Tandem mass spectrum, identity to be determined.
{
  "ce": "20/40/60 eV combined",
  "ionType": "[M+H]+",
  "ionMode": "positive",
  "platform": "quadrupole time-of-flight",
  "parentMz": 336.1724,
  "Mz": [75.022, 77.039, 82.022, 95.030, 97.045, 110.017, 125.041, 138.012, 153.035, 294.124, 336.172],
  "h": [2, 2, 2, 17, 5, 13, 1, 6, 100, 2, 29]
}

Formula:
C17H22FN3O3
Q: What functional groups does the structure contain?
amide, methoxy, urea, benzene ring, piperidine, aryl fluoride
Compound:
(3aR,7aS)-5-(5-fluoro-2-methoxybenzoyl)-1-(propan-2-yl)-octahydro-1H-imidazo[4,5-c]pyridin-2-one
Can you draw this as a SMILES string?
COc1ccc(F)cc1C(=O)N1CCC2C(C1)NC(=O)N2C(C)C
